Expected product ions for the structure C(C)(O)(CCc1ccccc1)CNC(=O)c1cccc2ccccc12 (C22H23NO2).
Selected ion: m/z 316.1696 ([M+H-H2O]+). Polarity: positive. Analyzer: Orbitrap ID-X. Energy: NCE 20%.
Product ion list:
# m/z (Th),rel. int. [%]
155.0490,100
316.1709,31
145.1010,7
172.0757,6
